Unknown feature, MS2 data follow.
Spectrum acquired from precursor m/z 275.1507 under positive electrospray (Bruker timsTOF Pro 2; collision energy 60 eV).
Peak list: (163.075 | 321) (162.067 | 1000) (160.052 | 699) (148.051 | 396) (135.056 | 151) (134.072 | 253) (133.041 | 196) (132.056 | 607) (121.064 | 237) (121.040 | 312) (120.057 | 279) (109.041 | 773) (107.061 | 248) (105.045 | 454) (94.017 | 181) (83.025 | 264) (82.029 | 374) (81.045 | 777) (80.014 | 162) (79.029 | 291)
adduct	[M+H]+
neutral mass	274.1430
precursor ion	C14H19N4O2+
fragments	162.067 C8H8N3O+, 160.052 C8H6N3O+, 148.051 C7H6N3O+, 132.056 C7H6N3+, 120.057 C6H6N3+
formula	C14H18N4O2
rdbe	8
groups	amide; methoxy; imidazole
smiles	C=C(C)CN(C)C(=O)c1c(C)nc2ccc(OC)nn12
